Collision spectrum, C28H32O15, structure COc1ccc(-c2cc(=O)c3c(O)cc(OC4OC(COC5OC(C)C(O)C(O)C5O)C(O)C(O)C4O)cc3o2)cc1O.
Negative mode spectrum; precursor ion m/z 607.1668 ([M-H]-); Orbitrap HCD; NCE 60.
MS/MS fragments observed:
284.0318,1.000 <C15H8O6->
299.0551,0.089 <C16H11O6->
